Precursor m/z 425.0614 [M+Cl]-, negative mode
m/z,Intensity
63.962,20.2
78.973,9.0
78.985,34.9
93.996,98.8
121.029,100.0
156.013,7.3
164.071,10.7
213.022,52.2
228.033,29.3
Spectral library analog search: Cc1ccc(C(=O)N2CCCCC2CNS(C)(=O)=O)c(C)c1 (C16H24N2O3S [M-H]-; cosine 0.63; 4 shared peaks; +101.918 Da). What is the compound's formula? C15H22N2O6S2. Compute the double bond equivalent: 6. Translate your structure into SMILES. CCOC(=O)c1cccc(S(=O)(=O)N2CCCC(NS(C)(=O)=O)C2)c1. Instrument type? Orbitrap ID-X. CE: NCE 60%.
